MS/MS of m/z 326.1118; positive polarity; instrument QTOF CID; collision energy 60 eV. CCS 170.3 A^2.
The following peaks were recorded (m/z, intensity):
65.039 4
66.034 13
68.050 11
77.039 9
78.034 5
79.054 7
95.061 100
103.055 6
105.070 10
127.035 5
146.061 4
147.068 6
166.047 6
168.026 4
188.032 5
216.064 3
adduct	[M+H]+
neutral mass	325.1038
precursor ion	C15H15F3N3O2+
fragments	166.047 C9H6F2N+, 147.068 C9H9NO+, 103.055 C8H7+, 95.061 C5H7N2+, 79.054 C6H7+, 77.039 C6H5+, 68.050 C4H6N+, 66.034 C4H4N+
diagnostic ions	77.039 = phenyl
formula	C15H14F3N3O2
rdbe	9
groups	amide; benzene ring; pyrazole; trifluoromethyl
smiles	Cc1ccn(CC(=O)N2CCOc3ccc(C(F)(F)F)cc32)n1
